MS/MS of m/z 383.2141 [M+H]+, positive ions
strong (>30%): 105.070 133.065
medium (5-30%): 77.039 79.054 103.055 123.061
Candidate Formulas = C15H34N4O3S2 (-1.1 ppm), C13H28F2N8OS (-1.7 ppm), C23H27FN2O2 (+3.1 ppm), C12H27FN8O5 (-5.3 ppm), C16H32F2N4S2 (+8.3 ppm); 53 CHNOPSFCl formulas within 10 ppm
Formula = C23H27FN2O2
Fragments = 133.065 C9H9O+; 105.070 C8H9+; 103.055 C8H7+
Diagnostic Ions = 77.039 = phenyl
Smiles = Cc1cc(C)cc(C(=O)N2CCCC(C(=O)NC(C)c3ccccc3F)C2)c1
Instrument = Bruker timsTOF Pro 2
Collision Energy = 60 eV
Ccs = 200.8
